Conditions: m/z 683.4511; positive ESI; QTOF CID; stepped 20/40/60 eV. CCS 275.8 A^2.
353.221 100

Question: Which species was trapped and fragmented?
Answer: [2M+Na]+
Question: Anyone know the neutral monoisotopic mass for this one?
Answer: 330.2307
Question: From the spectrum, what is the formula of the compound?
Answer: C20H30N2O2
Question: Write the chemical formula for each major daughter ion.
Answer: 353.221 C20H30N2NaO2+
